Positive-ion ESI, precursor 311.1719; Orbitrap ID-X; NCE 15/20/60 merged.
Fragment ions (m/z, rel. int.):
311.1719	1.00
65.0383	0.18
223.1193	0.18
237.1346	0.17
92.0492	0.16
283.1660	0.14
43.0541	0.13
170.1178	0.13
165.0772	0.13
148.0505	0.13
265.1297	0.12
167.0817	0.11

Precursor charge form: [M+H]+. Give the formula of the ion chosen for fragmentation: C14H23N4O4+. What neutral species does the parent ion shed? C3H6O2 (C3H6O2 (methyl acetate or propionic acid)) to 237.1346; C4H8O2 (C4H8O2) to 223.1193. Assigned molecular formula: C14H22N4O4. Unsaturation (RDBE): 6. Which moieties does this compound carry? ester; amide; pyrrolidine. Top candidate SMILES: C(=O)(OCC)c1n[nH]nc1C1CCCN1C(=O)COCCC.
